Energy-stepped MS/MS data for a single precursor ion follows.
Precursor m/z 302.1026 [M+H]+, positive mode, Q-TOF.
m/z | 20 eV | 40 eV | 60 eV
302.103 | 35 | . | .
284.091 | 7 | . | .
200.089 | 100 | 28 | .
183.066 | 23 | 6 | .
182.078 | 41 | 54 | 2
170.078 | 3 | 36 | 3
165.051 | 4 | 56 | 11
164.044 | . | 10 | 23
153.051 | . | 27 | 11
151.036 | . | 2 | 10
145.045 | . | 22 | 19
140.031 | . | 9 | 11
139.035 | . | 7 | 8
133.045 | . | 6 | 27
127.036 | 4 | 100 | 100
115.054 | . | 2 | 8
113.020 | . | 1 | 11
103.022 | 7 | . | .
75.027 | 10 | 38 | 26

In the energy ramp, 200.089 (C10H12F2NO+) starts as the base peak and 127.036 (C7H5F2+) ends as it.
- Formula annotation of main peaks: 200.089 C10H12F2NO+; 182.078 C10H10F2N+; 170.078 C9H10F2N+; 165.051 C10H7F2+; 164.044 C10H6F2+; 153.051 C9H7F2+; 145.045 C10H6F+; 140.031 C7H4F2N+
- What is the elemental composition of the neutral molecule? C14H17F2NO2S
- Predicted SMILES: C(CC(=O)NC1CCOC1c1ccc(F)c(F)c1)SC
- Best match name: rac-N-[(2R,3S)-2-(3,4-difluorophenyl)oxolan-3-yl]-3-(methylsulfanyl)propanamide
